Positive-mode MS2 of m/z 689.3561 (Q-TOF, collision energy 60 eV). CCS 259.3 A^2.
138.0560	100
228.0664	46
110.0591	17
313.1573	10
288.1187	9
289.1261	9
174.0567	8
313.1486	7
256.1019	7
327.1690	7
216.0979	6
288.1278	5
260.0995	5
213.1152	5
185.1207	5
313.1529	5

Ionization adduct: [2M+H]+. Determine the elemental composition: C19H24N2O4. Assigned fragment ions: 228.0664 C13H10NO3+, 138.0560 C7H8NO2+, 110.0591 C6H8NO+. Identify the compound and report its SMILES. COC(=O)c1cc(NC(=O)C2(C(=O)NC3CC3)CCC2)cc(C)c1C.
